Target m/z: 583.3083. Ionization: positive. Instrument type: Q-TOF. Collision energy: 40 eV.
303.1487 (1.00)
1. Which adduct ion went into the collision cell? [2M+Na]+
2. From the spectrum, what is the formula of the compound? C15H21FN2O2
3. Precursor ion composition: C30H42F2N4NaO4+
4. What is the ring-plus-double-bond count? 6
